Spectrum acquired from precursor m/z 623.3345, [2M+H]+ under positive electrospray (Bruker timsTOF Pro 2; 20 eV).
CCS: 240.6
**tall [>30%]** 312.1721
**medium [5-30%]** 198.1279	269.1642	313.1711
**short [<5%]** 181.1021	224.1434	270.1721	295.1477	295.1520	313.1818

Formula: C18H21N3O2
Rdbe: 10
Smiles: Cc1cccc(-c2cccc(CNC(=O)C(C)NC(N)=O)c2)c1
